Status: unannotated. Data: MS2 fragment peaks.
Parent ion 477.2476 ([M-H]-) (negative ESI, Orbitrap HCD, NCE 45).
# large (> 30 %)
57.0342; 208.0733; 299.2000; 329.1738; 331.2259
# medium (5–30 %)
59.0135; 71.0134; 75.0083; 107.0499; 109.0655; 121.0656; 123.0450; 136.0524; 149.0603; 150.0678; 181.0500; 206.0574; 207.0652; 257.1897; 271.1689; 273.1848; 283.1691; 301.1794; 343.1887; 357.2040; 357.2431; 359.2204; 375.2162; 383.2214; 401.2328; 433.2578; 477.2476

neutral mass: 478.2567
precursor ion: C26H37O8-
diagnostic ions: 59.0135 = acetate or sugar cross-ring ion
formula: C26H38O8
groups: carboxylic acid; ester; ketone; alcohol; methoxy
smiles: CC(C)(O)C1CCC2(C)C(CC(=C)C3(C)C(=O)C(C)(O)C(=O)C32C(=O)OC)C1(C)CCC(=O)O
